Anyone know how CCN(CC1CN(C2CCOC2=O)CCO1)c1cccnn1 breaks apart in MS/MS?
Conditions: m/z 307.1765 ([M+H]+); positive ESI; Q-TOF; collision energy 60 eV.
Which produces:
# intense
81.045 [C4H5N2+] 96.056 [C4H6N3+] 107.061 [C6H7N2+] 108.056 [C5H6N3+] 120.056 [C6H6N3+] 134.071 [C7H8N3+] 136.088 [C7H10N3+] 148.087 [C8H10N3+] 162.103 [C9H12N3+] 180.113 [C9H14N3O+]
# moderate
80.050 [C5H6N+] 132.055 [C7H6N3+]
